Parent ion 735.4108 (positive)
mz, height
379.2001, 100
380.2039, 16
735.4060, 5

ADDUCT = [2M+Na]+
FORMULA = C21H28N2O3
PRECURSOR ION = C42H56N4NaO6+
FRAGMENTS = 379.2001 C21H28N2NaO3+
INSTRUMENT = Bruker timsTOF Pro 2
COLLISION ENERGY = 20 eV
CCS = 277.9
